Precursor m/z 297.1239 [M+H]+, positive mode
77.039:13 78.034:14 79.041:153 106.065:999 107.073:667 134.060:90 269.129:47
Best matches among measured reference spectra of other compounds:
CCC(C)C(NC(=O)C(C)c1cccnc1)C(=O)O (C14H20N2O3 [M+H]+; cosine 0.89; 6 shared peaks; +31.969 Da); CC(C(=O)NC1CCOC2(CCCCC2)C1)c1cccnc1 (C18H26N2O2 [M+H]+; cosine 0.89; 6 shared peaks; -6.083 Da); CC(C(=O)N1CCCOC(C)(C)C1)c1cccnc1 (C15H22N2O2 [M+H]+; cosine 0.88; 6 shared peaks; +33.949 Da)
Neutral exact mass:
296.1161
Candidate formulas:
C17H16N2O3 (+1.8 ppm), C9H21ClN6OS (-6.7 ppm), C11H21ClN2O5 (+9.2 ppm); 35 CHNOPSFCl formulas within 10 ppm
Which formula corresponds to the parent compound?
C17H16N2O3
Q: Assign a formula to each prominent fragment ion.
269.129 C16H17N2O2+, 134.060 C8H8NO+, 107.073 C7H9N+, 106.065 C7H8N+, 79.041 C5H5N+
Observed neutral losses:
CO (carbon monoxide) to 269.129
From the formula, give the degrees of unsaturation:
11
Proposed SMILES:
CCc1cnccc1C(=O)Oc1ccc2c(c1)NC(=O)CC2
MS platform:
Bruker timsTOF Pro 2
Collision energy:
40 eV
Collision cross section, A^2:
181.9
